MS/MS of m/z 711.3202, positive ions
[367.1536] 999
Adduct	[2M+Na]+
Formula	C18H21FN4O2
Fragments	367.1536 C18H21FN4NaO2+
Instrument	Bruker timsTOF Pro 2
Collision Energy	20 eV
Ccs	261.8
